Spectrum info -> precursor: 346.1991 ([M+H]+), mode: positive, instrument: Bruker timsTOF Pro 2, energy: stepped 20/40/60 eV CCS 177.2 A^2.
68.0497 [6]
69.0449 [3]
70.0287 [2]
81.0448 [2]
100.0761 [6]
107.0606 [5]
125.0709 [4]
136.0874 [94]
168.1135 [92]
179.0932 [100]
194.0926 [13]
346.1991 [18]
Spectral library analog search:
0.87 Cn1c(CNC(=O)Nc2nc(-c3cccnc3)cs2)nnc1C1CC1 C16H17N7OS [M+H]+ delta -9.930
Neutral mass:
345.1913
Anyone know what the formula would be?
C16H23N7O2
Number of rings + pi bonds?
9
Structure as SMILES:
Cc1nc2n(n1)CCCC2NC(=O)N1CCOC(Cn2cccn2)C1
